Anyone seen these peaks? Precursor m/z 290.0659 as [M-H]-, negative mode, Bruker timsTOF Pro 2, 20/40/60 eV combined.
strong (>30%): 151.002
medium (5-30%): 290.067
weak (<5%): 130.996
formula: C15H14FNO2S
precursor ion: C15H13FNO2S-
fragments: 151.002 C8H4FS-
rdbe: 9
smiles: O=C(NC1CC2CCC1O2)c1cc2cc(F)ccc2s1
name: 5-fluoro-N-[(1S,2R,4R)-7-oxabicyclo[2.2.1]heptan-2-yl]-1-benzothiophene-2-carboxamide
